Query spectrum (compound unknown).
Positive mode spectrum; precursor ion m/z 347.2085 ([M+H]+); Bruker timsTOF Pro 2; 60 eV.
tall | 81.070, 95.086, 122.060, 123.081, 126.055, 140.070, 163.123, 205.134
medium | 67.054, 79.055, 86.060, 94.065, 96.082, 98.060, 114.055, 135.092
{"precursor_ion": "C18H27N4O3+", "fragments": "205.134 C12H17N2O+, 163.123 C10H15N2+, 126.055 C6H8NO2+, 123.081 C8H11O+, 95.086 C7H11+", "formula": "C18H26N4O3", "groups": "amide, lactam, nitrile", "smiles": "CNC(=O)C1CC(=O)N(C2CN(C(=O)CC3(C#N)CCCCC3)C2)C1"}
